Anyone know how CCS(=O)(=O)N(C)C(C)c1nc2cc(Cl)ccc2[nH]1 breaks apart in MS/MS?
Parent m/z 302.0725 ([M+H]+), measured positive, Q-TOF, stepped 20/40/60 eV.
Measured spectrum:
<Mz>99.000 118.053 126.011 143.061 144.068 153.022 179.038 302.073</Mz>
<rel>0.08 0.03 0.09 0.07 0.09 0.03 1.00 0.05</rel>
<assignment>"" "C7H6N2+" "" "C9H7N2+" "C9H8N2+" "C7H6ClN2+" "C9H8ClN2+" "C12H17ClN3O2S+"</assignment>
Ion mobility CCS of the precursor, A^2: 166.5
